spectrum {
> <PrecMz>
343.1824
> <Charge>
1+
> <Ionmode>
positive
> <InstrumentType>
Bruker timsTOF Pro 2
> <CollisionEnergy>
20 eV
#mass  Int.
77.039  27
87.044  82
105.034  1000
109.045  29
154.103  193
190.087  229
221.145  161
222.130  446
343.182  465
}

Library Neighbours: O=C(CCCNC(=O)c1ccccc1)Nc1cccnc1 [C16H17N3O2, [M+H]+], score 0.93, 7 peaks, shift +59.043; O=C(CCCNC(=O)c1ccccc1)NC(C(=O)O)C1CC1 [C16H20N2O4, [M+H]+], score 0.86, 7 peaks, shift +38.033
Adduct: [M+H]+
Candidate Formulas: C12H25ClF2N6O (+1.4 ppm), C20H23FN2O2 (+2.2 ppm), C23H22N2O (+5.6 ppm), C15H23F5N2O (+6.0 ppm), C18H22F4N2 (+9.4 ppm); 46 CHNOPSFCl formulas within 10 ppm
Formula: C20H23FN2O2
Diagnostic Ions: 109.045 = fluorobenzyl; 105.034 = benzoyl; 77.039 = phenyl
Rdbe: 10
Groups: amide, benzene ring, aryl fluoride
Smiles: CCN(Cc1cccc(F)c1)C(=O)CCCNC(=O)c1ccccc1
